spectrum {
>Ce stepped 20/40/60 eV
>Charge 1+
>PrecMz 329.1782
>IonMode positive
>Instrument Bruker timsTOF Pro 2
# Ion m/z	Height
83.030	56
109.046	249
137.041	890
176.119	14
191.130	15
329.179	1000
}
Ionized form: [M+H]+. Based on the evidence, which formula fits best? C18H21FN4O. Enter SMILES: Cc1cccc(C(=O)N2CCCC(c3n[nH]c(C4CC4)n3)C2)c1F. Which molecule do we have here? 3-(5-cyclopropyl-1H-1,2,4-triazol-3-yl)-1-(2-fluoro-3-methylbenzoyl)piperidine.
